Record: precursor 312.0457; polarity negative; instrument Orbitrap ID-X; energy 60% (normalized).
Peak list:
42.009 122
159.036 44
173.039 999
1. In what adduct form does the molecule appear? [M-H]-
2. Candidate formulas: C15H9ClFN5 (-0.2 ppm), C12H9F6NO2 (-2.5 ppm), C7H15F4N3O2S2 (-3.8 ppm), C12H15ClF3NOS (+4.7 ppm); 34 CHNOPSFCl formulas within 5 ppm
3. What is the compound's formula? C15H9ClFN5
4. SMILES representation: Fc1ccc2[nH]cc(-c3nnnn3-c3ccc(Cl)cc3)c2c1
